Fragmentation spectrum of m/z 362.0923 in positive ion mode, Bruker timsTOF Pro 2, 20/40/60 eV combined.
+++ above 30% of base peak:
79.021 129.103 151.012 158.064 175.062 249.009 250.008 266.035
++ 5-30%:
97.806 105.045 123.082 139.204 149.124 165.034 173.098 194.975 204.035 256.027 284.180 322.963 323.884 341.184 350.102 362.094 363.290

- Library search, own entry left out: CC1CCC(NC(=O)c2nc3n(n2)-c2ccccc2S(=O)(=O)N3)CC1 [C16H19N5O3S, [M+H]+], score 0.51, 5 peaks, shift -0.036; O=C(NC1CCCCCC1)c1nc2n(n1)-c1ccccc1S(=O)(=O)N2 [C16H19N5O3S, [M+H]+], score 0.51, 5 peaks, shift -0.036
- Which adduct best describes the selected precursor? [M+H]+
- Formula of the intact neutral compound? C15H15N5O4S
- Predicted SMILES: O=C(NC1C=CC(CO)C1)c1ccc2c(c1)S(=O)(=O)Nc1ncnn1-2
